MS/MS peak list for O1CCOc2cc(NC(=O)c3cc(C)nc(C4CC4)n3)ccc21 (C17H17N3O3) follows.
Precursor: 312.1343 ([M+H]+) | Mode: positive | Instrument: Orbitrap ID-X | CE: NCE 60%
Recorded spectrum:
strong (>30%): 68.0491 133.0756 [C8H9N2+]
medium (5-30%): 66.0335 92.0491 [C6H6N+] 107.0123 [C6H3O2+] 151.0624 [C8H9NO2+] 228.1130 [C13H14N3O+] 294.1240 [C17H16N3O2+]
